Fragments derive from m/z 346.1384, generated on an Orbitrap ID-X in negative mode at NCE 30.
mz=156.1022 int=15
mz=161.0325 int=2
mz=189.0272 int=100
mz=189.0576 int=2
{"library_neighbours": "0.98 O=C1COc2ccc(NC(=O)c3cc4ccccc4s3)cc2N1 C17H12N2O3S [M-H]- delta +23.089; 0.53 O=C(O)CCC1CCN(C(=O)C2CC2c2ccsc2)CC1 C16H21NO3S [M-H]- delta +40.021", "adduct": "[M-H]-", "formula": "C15H20F3N3O3", "rdbe": "6", "groups": "carboxylic acid; amide; piperidine; pyrazole; trifluoromethyl", "smiles": "Cn1nc(C(F)(F)F)cc1CC(=O)N1CCCC(CCC(=O)O)C1"}
